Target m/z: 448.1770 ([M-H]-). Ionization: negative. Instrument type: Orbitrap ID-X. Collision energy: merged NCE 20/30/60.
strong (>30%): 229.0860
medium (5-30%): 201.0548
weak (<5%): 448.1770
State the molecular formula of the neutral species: C26H27NO6. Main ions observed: 229.0860 C14H13O3-, 201.0548 C12H9O3-. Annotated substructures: carboxylic acid, amide, benzene ring. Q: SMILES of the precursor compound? Cc1c(OC(C)C(=O)NC(Cc2ccccc2)C(=O)O)ccc2c3c(c(=O)oc12)CCCC3.
